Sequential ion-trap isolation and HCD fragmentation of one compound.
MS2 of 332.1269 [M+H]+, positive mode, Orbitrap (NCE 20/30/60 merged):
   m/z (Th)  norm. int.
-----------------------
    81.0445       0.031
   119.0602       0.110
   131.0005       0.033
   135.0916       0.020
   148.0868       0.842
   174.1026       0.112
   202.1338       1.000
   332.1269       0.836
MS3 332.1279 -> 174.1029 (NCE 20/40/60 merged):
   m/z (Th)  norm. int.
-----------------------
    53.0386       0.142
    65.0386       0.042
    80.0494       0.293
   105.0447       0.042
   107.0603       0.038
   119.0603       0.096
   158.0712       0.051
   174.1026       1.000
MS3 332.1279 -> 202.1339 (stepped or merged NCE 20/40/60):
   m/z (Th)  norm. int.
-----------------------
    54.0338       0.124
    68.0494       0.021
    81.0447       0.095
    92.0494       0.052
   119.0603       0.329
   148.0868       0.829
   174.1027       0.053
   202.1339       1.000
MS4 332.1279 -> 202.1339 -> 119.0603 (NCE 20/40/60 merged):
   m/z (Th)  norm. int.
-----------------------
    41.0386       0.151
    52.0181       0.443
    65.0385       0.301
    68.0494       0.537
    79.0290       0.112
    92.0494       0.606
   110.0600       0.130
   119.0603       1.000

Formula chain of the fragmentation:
C16H19ClN5O+ -(C6H7ClN2O)-> C10H12N3+
C16H19ClN5O+ -(C4H3ClN2O)-> C12H16N3+ -(C5H9N)-> C7H7N2+
- Deduce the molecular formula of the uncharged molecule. C16H18ClN5O
- Assigned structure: Clc1cnc(OC2CCN(c3ccnc(C4CC4)n3)CC2)nc1
